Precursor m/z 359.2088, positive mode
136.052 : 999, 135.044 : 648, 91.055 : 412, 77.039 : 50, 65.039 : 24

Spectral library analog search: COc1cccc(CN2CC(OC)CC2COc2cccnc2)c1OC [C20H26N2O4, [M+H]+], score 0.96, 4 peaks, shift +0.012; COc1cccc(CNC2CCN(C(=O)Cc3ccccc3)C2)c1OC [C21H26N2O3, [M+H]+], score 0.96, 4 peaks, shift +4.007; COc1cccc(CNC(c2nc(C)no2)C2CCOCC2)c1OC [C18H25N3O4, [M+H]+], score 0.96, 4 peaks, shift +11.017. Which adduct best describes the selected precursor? [M+H]+. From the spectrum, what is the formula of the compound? C19H26N4O3. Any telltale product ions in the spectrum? 91.055 = benzyl/tropylium; 77.039 = phenyl. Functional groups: amide, methoxy, tertiary amine, benzene ring, pyrrolidine, pyrazole. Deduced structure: c1(CN2CC(C(N)=O)C(c3cnn(C)c3C)C2)cccc(OC)c1OC. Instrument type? Bruker timsTOF Pro 2. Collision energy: 60 eV. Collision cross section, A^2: 188.4.
